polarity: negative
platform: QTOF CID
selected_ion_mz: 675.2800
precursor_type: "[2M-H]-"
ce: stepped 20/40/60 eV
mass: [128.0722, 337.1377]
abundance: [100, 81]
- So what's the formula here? C17H20F2N2O3
- What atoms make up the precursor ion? C34H39F4N4O6-
- What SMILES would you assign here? O=C(O)C1CCN(C(=O)NCC2(c3ccc(F)cc3F)CC2)CC1
- Common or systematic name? 1-({[1-(2,4-difluorophenyl)cyclopropyl]methyl}carbamoyl)piperidine-4-carboxylic acid
